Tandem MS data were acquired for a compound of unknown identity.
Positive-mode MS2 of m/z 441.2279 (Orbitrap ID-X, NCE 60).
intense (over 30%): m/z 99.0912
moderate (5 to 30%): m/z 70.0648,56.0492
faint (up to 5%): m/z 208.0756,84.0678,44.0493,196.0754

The [M+H]+ assignment implies a neutral mass of 441.2279 - 1.0073 = 440.2206 Da.
61 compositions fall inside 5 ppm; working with C27H28N4O2 (-1.4 ppm; RDBE 16).
Diagnostic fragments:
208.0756 C14H10NO+, loss of C13H19N3O
99.0912 C5H11N2+, loss of C22H18N2O2
70.0648 C4H8N+, loss of C23H21N3O2
56.0492 C3H6N+, loss of C24H23N3O2
Substructure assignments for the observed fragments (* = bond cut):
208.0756 *Cc1nc2cc(-c3ccccc3)ccc2o1
99.0912 *CN1CCN(*)CC1
The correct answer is 4-[(5-phenyl-1,3-benzoxazol-2-yl)methyl]-N-(2-phenylethyl)piperazine-1-carboxamide, C27H28N4O2, SMILES O=C(NCCc1ccccc1)N1CCN(Cc2nc3cc(-c4ccccc4)ccc3o2)CC1.
